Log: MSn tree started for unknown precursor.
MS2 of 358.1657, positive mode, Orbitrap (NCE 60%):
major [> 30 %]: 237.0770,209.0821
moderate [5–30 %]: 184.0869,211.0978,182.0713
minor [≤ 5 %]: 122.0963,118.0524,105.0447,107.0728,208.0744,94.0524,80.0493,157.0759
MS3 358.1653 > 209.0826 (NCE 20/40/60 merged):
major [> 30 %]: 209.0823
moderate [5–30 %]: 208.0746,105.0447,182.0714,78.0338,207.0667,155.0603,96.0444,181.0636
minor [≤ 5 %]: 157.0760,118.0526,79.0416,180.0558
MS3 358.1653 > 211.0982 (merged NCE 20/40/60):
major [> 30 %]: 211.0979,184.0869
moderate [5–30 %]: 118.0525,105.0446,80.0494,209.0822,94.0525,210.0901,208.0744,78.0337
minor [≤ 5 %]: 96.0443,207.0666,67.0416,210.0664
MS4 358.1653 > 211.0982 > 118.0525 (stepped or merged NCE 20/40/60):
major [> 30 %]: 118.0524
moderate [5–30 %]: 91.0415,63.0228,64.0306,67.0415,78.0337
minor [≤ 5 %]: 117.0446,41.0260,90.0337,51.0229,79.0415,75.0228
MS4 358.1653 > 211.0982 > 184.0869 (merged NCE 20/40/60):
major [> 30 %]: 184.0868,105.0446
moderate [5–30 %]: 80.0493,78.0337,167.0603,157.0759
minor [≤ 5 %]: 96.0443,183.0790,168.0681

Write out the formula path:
C21H20N5O+ -(C9H11NO)-> C12H9N4+
C21H20N5O+ -(C9H9NO)-> C12H11N4+ -(C5H5N2)-> C7H6N2+
C21H20N5O+ -(C9H9NO)-> C12H11N4+ -(CHN)-> C11H10N3+
1. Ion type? [M+H]+
2. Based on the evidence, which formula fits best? C21H19N5O
3. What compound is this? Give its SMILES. Cc1ccc(NC(=O)Nc2c(-c3ccncc3)nc3ccccn23)cc1C
4. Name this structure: 1-(3,4-DIMETHYLPHENYL)-3-[2-(PYRIDIN-4-YL)IMIDAZO[1,2-A]PYRIDIN-3-YL]UREA
